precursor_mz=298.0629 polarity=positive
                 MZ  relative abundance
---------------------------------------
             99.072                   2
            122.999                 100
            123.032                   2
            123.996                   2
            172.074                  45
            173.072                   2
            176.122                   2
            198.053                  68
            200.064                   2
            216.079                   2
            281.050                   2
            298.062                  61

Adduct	[M+Na]+
Formula	C13H13N3O2S
Fragments	198.053 C10H9NNaO2+, 172.074 C9H11NNaO+, 122.999 C3H4N2NaS+
Smiles	O=C(Nc1nccs1)NC1c2ccccc2CC1O
Name	3-[(1R,2S)-2-hydroxy-2,3-dihydro-1H-inden-1-yl]-1-(1,3-thiazol-2-yl)urea
Instrument	Bruker timsTOF Pro 2
Collision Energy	20 eV
Ccs	167.0
